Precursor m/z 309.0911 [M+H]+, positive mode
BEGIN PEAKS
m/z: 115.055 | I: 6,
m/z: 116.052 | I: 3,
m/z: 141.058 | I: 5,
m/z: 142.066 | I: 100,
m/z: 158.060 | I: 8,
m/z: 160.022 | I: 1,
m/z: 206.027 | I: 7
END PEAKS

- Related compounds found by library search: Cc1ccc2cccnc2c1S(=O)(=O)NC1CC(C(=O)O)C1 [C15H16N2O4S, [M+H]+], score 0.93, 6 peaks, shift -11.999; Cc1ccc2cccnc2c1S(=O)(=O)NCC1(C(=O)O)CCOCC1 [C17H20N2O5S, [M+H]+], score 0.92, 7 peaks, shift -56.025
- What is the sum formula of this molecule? C14H16N2O4S
- What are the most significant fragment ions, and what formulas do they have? 206.027 C10H8NO2S+, 142.066 C10H8N+
- Structure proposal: c12ncccc1ccc(C)c2S(=O)(=O)N(C)CCC(=O)O
- MS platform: Bruker timsTOF Pro 2
- Energy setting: 40 eV
- CCS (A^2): 160.8
